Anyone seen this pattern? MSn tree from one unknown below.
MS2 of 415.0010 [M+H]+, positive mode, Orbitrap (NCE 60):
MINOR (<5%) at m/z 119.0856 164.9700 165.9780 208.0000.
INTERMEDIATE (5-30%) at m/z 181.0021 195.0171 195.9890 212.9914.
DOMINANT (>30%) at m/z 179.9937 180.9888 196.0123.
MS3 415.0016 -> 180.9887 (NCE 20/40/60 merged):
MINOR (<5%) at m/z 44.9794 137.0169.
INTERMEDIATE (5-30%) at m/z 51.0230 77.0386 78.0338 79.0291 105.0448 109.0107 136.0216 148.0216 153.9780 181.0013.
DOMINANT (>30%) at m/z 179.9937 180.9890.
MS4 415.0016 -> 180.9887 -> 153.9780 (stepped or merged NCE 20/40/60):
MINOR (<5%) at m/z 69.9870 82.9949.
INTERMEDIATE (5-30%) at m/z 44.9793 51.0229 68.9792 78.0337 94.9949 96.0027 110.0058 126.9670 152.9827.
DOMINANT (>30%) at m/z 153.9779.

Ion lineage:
C16H16ClN2O3S3+ -(C9H11ClO3S)-> C7H5N2S2+ -(CHN)-> C6H4NS2+
Q: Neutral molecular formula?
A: C16H15ClN2O3S3
Q: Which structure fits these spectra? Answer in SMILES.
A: CSc1nc2ccc(S(=O)(=O)NCCOc3ccc(Cl)cc3)cc2s1
